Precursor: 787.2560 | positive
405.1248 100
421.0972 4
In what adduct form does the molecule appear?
[2M+Na]+
Which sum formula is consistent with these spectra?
C21H22N2O3S
Which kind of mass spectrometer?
Bruker timsTOF Pro 2
Energy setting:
stepped 20/40/60 eV
Collision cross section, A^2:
261.4
